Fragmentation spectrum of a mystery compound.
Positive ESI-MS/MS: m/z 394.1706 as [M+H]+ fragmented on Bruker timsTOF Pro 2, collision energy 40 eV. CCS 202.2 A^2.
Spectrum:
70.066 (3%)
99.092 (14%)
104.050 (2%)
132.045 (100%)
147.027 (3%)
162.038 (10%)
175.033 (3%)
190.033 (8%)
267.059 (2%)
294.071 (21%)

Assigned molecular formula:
C21H23N5OS
SMILES:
CN1CCN(Cc2cccc(NC(=O)c3cnc(-c4ccncc4)s3)c2)CC1
